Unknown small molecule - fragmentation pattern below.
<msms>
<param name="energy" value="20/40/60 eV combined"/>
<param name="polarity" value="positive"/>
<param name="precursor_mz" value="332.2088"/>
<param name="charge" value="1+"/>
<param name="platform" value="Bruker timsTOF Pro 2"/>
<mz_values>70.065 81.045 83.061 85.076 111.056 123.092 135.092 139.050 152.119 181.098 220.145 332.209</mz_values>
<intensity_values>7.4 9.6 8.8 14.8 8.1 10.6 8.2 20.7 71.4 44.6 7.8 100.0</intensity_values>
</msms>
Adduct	[M+H]+
Neutral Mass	331.2008
Precursor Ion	C17H26N5O2+
Fragments	181.098 C9H13N2O2+, 152.119 C8H14N3+, 139.050 C6H7N2O2+
Formula	C17H25N5O2
Rdbe	8
Groups	amide, piperidine, pyrazole
Smiles	CCCc1noc(CCCC(=O)N2CCCC(c3ccn[nH]3)C2)n1
